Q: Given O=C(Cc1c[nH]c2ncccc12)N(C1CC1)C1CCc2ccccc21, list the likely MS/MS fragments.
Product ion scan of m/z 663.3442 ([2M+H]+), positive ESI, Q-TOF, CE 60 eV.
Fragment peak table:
117.0699[4] = C9H9+;131.0605[9] = C8H7N2+;132.0681[8] = C8H8N2+;159.0565[8] = C9H7N2O+;172.1126[3] = C12H14N+;216.1140[24] = C12H14N3O+;332.1760[100] = C21H22N3O+
